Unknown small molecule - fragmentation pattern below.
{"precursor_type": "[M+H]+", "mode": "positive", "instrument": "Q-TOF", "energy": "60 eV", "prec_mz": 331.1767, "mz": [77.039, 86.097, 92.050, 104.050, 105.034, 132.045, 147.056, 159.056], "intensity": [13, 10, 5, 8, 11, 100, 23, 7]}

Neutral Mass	330.1692
Precursor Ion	C17H23N4O3+
Fragments	147.056 C8H7N2O+; 86.097 C5H12N+; 77.039 C6H5+
Diagnostic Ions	77.039 = phenyl
Formula	C17H22N4O3
Rdbe	9
Groups	amide; benzene ring
Smiles	CC(NC(=O)CCn1ncc(=O)c2ccccc21)C(=O)NCCC
Name	2-[3-(4-oxo-1,4-dihydrocinnolin-1-yl)propanamido]-N-propylpropanamide
